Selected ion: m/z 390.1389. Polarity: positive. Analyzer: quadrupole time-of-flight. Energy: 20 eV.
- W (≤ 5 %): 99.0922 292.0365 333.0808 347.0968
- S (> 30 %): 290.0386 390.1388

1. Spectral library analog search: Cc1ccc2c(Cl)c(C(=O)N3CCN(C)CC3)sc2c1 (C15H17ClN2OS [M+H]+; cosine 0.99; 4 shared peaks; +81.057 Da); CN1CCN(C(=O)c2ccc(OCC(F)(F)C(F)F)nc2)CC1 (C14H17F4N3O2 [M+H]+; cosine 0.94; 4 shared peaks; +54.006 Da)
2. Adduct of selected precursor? [M+H]+
3. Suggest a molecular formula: C20H21ClFN3O2
4. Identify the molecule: 3-chloro-4-fluoro-N-{[4-(4-methylpiperazine-1-carbonyl)phenyl]methyl}benzamide
5. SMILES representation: CN1CCN(C(=O)c2ccc(CNC(=O)c3ccc(F)c(Cl)c3)cc2)CC1
